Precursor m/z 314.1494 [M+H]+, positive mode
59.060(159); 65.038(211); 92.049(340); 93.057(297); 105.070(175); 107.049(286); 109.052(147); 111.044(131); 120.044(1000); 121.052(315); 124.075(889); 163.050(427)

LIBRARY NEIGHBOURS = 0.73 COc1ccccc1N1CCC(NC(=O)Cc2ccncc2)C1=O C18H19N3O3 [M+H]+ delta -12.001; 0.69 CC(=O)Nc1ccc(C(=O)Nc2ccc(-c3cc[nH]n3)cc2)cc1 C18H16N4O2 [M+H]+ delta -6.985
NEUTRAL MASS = 313.1426
CANDIDATE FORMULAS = C14H23ClF3NO (+0.3 ppm), C13H23F3NO2P (+0.9 ppm), C17H19N3O3 (-1.7 ppm), C10H19N9OS (-3.8 ppm), C11H25Cl2N5O (-4.8 ppm); 18 CHNOPSFCl formulas within 5 ppm
FORMULA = C17H19N3O3
SMILES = CCOc1ccccc1C=NNC(=O)Nc1ccc(OC)cc1
INSTRUMENT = Orbitrap ID-X
COLLISION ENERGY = NCE 60%
